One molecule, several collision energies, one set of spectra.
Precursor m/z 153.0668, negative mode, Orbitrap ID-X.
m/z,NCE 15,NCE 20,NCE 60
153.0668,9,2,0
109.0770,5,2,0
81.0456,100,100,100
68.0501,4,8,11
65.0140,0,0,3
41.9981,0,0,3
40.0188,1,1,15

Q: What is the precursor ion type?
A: [M-H]-
Q: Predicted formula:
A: C7H10N2O2
Q: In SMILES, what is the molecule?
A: CCn1nc(C)cc1C(=O)O
Q: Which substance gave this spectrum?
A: 1-Ethyl-3-methyl-1H-pyrazole-5-carboxylic acid
